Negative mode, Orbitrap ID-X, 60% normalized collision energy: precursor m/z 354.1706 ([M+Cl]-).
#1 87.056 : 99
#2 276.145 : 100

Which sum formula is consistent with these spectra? C16H25N5O2
SMILES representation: CC(C)n1c(NC2CCCCC2)nc2c1c(=O)n(C)c(=O)n2C
